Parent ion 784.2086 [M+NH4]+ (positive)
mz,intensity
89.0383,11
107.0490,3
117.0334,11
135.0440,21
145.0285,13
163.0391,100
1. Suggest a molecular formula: C37H34O18
2. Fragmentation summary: 163.0391 C9H7O3+, 145.0285 C9H5O2+, 135.0440 C8H7O2+
3. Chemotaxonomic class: Carboxylic acids and derivatives / Hexacarboxylic acids and derivatives
4. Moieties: carboxylic acid; ester; phenol; benzene ring
5. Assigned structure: CC(C)C(=O)OC(C(=O)O)C(OC(=O)C=Cc1ccc(O)c(O)c1)C(OC(=O)C=Cc1ccc(O)c(O)c1)C(OC(=O)C=Cc1ccc(O)c(O)c1)C(=O)O
6. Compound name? 2,3,4-tris[[(E)-3-(3,4-dihydroxyphenyl)prop-2-enoyl]oxy]-5-(2-methylpropanoyloxy)hexanedioic acid
7. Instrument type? Orbitrap ID-X
8. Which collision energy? stepped or merged NCE 15/20/60
